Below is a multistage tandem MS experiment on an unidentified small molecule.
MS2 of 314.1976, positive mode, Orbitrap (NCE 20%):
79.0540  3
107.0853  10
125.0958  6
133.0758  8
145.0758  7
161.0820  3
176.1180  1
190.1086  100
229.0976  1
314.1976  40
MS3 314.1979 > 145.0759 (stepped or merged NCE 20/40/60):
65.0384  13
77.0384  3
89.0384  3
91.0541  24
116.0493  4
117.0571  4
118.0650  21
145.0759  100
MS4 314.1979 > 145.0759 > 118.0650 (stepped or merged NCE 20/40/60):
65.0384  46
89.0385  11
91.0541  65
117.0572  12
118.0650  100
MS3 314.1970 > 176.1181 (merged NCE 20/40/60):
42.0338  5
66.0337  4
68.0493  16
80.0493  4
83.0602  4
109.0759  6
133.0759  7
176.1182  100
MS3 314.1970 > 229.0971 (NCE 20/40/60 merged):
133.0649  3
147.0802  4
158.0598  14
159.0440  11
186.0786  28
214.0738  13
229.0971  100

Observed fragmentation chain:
C17H24N5O+ -(C6H13)-> C11H11N5O+
1. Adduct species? [M+H]+
2. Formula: C17H23N5O
3. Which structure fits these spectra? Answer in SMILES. Cc1ccc(-n2nnnc2CNC(=O)CCC2CCCC2)cc1
